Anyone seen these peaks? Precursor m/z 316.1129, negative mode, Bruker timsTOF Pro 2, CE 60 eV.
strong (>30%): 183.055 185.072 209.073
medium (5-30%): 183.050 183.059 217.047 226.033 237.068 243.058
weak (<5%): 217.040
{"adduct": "[M-H]-", "formula": "C16H19N3O2S", "groups": "amide; thioether; benzene ring; pyrimidine", "name": "N,N-dimethyl-2-[(5-methyl-4-oxo-6-phenyl-1,4-dihydropyrimidin-2-yl)sulfanyl]propanamide", "smiles": "Cc1c(-c2ccccc2)[nH]c(SC(C)C(=O)N(C)C)nc1=O"}
